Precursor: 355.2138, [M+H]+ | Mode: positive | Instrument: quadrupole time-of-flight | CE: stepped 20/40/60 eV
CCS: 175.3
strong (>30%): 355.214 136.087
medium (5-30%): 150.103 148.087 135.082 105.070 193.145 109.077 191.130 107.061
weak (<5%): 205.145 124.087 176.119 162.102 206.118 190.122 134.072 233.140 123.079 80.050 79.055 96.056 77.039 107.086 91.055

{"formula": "C20H26N4O2", "smiles": "O(CC(=O)N1CCN(c2nc(C)cnc2C)CC1)c1cc(C)cc(C)c1"}
